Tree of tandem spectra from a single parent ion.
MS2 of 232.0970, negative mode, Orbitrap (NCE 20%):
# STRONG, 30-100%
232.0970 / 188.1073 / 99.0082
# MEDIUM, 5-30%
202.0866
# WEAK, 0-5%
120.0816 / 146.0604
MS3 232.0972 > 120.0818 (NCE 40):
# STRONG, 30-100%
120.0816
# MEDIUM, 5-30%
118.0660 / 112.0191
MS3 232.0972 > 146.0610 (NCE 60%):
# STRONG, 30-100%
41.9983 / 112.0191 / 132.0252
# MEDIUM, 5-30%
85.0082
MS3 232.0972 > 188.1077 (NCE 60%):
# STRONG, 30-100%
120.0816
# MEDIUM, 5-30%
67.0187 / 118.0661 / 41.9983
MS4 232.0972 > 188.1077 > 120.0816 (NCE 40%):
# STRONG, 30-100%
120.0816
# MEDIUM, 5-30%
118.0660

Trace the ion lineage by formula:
C13H14NO3- -(C5H4O3)-> C8H10N-
C13H14NO3- -(C4H6O2)-> C9H8NO-
C13H14NO3- -(CO2)-> C12H14NO- -(C4H4O)-> C8H10N-
ADDUCT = [M-H]-
FORMULA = C13H15NO3
SMILES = c1(C)cc(N2CC(C(=O)O)CC2=O)ccc1C
